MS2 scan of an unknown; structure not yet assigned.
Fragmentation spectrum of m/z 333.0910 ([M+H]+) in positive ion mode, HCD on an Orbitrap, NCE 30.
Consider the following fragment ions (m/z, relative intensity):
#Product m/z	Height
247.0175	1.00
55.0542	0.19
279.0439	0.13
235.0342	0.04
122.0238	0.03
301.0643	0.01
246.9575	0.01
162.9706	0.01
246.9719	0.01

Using [M+H]+, the arithmetic 333.0910 - 1.0073 gives 332.0837 Da for M.
Q: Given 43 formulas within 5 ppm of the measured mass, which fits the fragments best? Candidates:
C9H16N8O2S2 -0.1 ppm, 96%
C14H10F2N6O2 +1.2 ppm, 96%
C16H16N2O4S +1.9 ppm, 96%
The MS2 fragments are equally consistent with C16H16N2O4S and with C9H16N8O2S2; C16H16N2O4S is the formula (+1.9 ppm, RDBE 10).
Explaining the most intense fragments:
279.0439 C12H11N2O4S+, loss of C4H6
247.0175 C11H7N2O3S+, loss of C5H10O
55.0542 C4H7+, loss of C12H10N2O4S
Hence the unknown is COC(=O)c1ccsc1NC(=O)c1ccnc(OCC2CC2)c1, corresponding to C16H16N2O4S.
